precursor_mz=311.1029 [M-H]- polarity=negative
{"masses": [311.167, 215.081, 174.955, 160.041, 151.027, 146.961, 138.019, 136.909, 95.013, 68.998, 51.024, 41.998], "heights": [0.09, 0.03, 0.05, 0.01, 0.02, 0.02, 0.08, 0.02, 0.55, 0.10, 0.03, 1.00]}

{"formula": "C17H16N2O4", "fragments": "215.081 C12H11N2O2-; 138.019 C6H4NO3-; 95.013 C5H3O2-; 41.998 CNO-", "class": "Indoles", "name": "Piromelatine", "smiles": "c12ccc(OC)cc1c(CCNC(=O)c1cc(=O)cco1)c[nH]2", "instrument": "Orbitrap ID-X", "collision_energy": "NCE 30%"}
